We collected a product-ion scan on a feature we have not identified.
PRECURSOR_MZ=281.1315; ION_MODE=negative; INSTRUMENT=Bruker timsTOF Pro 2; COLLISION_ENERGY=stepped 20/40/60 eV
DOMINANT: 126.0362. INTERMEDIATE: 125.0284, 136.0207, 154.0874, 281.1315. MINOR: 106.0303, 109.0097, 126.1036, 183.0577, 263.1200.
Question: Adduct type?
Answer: [M-H]-
Question: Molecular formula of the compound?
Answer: C14H19FN2O3
Question: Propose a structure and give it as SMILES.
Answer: CC(C)CCC(=O)NCC(=O)Nc1cc(F)ccc1O
